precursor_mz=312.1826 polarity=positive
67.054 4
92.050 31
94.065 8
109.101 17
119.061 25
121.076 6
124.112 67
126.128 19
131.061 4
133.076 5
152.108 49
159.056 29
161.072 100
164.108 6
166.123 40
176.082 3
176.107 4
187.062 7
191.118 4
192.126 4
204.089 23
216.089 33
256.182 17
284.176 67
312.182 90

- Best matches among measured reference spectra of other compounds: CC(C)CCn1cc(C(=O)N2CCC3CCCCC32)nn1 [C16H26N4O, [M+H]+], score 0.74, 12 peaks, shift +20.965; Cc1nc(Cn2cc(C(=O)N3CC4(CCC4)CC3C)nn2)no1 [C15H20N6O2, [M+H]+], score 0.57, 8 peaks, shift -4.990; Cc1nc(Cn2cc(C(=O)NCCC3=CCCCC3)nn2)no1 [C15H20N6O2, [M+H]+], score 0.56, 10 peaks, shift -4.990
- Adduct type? [M+H]+
- Neutral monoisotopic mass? 311.1746
- Give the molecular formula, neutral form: C17H21N5O
- Molecular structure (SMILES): c1ccc(Cn2cc(C(=O)N3CCC4CCCCC43)nn2)cn1
- MS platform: Bruker timsTOF Pro 2
- CE: 20 eV
- Collision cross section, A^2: 177.4
